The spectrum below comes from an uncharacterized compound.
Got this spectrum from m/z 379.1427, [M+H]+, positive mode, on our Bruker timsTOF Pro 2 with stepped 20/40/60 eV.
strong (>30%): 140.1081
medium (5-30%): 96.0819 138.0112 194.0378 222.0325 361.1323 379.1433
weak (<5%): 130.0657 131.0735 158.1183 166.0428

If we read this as [M+H]+, the neutral should be 379.1427 - 1.0073 = 378.1354 Da.
formula_candidates=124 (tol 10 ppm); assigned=C19H23ClN2O4; error=+2.1 ppm; rdbe=9
Can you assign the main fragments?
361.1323 C19H22ClN2O3+, loss of water (H2O)
222.0325 C11H9ClNO2+, loss of C8H15NO2
194.0378 C10H9ClNO+, loss of C9H15NO3
166.0428 C9H9ClN+, loss of C10H15NO4
158.1183 C8H16NO2+, loss of C11H8ClNO2
140.1081 C8H14NO+, loss of C11H10ClNO3
138.0112 C7H5ClN+, loss of C12H19NO4
130.0657 C9H8N+, loss of C10H16ClNO4
96.0819 C6H10N+, loss of C13H14ClNO4
Structure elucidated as O=C(O)CCC1CCCN(C(=O)C2CCN(c3ccc(Cl)cc3)C2=O)C1; its formula is C19H23ClN2O4.
